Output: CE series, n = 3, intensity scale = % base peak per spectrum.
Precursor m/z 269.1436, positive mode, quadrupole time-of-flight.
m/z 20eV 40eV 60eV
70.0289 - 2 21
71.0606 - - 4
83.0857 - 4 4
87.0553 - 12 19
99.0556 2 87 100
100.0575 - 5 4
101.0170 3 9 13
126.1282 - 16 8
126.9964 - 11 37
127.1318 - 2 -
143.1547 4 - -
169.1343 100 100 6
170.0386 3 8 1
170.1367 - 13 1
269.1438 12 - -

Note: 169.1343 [C9H17N2O+] is the top peak at low CE, replaced by 99.0556 [C4H7N2O+] once the energy is high.
Adduct	[M+H]+
Fragments	169.1343 C9H17N2O+; 126.9964 C4H3N2OS+; 126.1282 C8H16N+; 101.0170 C3H5N2S+; 99.0556 C4H7N2O+; 87.0553 C3H7N2O+; 70.0289 C3H4NO+
Formula	C12H20N4OS
Smiles	CC1CCCCN1CCNC(=O)Nc1nccs1
Name	1-[2-(2-methylpiperidin-1-yl)ethyl]-3-(1,3-thiazol-2-yl)urea
